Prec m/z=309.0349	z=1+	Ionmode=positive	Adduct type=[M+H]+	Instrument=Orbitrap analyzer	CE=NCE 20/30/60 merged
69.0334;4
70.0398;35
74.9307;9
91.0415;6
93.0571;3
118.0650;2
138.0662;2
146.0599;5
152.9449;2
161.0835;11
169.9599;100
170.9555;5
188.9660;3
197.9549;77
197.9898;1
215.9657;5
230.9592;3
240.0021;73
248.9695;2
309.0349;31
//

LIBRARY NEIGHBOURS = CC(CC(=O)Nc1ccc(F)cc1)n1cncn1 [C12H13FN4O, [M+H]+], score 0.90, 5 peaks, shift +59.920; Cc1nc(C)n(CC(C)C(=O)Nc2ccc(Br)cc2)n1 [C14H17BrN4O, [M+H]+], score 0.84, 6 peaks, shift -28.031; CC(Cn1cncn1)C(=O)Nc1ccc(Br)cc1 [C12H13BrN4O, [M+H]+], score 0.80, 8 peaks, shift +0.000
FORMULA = C12H13BrN4O
PRECURSOR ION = C12H14BrN4O+
SMILES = CC(CC(=O)Nc1ccc(Br)cc1)n1cncn1
NAME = N-(4-bromophenyl)-3-(1H-1,2,4-triazol-1-yl)butanamide
